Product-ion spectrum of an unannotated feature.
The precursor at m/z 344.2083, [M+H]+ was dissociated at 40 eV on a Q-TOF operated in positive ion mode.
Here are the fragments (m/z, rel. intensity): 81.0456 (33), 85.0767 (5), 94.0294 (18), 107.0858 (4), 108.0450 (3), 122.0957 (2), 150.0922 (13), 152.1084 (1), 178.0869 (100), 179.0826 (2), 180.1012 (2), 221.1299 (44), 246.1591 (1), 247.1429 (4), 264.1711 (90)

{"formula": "C18H25N5O2", "smiles": "CC(C)Cc1cc(C(=O)N2CCN(Cc3cn[nH]c3)CC2)cc(O)n1"}
